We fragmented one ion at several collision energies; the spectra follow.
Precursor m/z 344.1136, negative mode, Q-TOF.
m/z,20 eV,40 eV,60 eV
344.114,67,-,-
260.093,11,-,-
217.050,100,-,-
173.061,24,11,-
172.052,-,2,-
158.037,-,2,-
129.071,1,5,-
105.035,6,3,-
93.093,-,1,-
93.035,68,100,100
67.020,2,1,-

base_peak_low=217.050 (C12H9O4-); base_peak_high=93.035 (C6H5O-)
Q: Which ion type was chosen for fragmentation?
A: [M-H]-
Q: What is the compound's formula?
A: C18H19NO6
Q: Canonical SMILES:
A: O=C(O)CC1CN(C(=O)c2occc2COc2ccccc2)CCO1
